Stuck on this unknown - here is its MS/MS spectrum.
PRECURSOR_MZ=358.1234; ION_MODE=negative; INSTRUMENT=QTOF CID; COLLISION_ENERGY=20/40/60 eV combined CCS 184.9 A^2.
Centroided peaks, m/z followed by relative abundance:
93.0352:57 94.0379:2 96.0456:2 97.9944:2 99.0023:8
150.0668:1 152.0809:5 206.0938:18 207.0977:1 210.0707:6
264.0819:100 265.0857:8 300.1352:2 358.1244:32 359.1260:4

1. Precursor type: [M-H]-
2. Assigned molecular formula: C18H21N3O3S
3. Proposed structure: O=C(Nc1nccs1)C1CCCN(C(=O)CCOc2ccccc2)C1
